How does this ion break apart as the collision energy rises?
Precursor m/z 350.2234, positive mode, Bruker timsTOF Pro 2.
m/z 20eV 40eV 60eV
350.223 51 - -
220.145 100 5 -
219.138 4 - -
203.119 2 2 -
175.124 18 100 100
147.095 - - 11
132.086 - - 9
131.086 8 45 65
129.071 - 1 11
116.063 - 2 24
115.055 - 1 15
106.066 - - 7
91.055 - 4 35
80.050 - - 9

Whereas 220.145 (C12H18N3O+) is the most intense fragment under gentle conditions, 175.124 (C11H15N2+) prevails under harsh ones.
adduct	[M+H]+
fragments	220.145 C12H18N3O+; 175.124 C11H15N2+; 147.095 C9H11N2+; 131.086 C10H11+; 129.071 C10H9+; 116.063 C9H8+; 115.055 C9H7+; 91.055 C7H7+
formula	C22H27N3O
smiles	c1ccc2c(c1C)CCC2NC(=O)N1CCCCCC1c1ccncc1
